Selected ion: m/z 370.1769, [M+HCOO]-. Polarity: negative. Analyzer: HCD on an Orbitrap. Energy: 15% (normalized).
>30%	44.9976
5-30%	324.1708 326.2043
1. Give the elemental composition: C19H23N3O2
2. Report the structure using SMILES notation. c1cc(C(=O)NCCNC(=O)c2ccccn2)ccc1C(C)(C)C
